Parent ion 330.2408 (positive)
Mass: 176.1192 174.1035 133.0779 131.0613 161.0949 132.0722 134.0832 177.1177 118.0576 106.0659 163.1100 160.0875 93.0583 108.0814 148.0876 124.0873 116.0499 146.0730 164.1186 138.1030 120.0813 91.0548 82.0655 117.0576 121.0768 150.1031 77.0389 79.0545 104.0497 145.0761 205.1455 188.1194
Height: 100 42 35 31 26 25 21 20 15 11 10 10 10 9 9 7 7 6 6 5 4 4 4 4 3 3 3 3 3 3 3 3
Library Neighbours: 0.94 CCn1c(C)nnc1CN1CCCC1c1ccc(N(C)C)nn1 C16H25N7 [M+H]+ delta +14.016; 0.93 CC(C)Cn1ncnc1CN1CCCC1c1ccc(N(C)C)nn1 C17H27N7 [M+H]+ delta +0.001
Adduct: [M+H]+
Candidate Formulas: C14H28FN7O (-1.3 ppm), C16H31F4NO (-2.0 ppm), C17H27N7 (+2.2 ppm), C16H32ClN5 (-3.3 ppm); 10 CHNOPSFCl formulas within 10 ppm
Formula: C17H27N7
Precursor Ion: C17H28N7+
Fragments: 176.1192 C10H14N3+, 174.1035 C10H12N3+, 163.1100 C9H13N3+, 161.0949 C9H11N3+, 160.0875 C9H10N3+, 134.0832 C8H10N2+, 133.0779 C8H9N2+, 131.0613 C8H7N2+
Smiles: CC(C)c1nnc(CN2CCCC2c2ccc(N(C)C)nn2)n1C
Instrument: Bruker timsTOF Pro 2
Collision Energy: 60 eV
Ccs: 184.5
